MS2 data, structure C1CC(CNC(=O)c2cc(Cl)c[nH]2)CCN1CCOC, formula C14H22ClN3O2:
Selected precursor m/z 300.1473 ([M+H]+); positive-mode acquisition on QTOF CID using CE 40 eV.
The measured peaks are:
96.081 (2)[C6H10N+] 98.097 (10)[C6H12N+] 124.113 (13)[C8H14N+] 127.990 (9)[C5H3ClNO+] 141.139 (11)[C8H17N2+] 156.139 (100)[C9H18NO+] 167.118 (6)[C9H15N2O+] 173.165 (8)[C9H21N2O+] 199.145 (2)[C10H19N2O2+]
